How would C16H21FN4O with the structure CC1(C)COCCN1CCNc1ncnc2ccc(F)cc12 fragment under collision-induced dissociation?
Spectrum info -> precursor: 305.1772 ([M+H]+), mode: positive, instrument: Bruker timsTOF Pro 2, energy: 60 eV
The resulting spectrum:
70.065 (5, C4H8N+), 100.018 (5), 120.025 (25), 146.040 (4), 147.036 (100, C8H4FN2+), 148.030 (6), 161.051 (5, C9H6FN2+), 163.067 (8), 190.078 (80, C10H9FN3+)
CCS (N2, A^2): 168.1
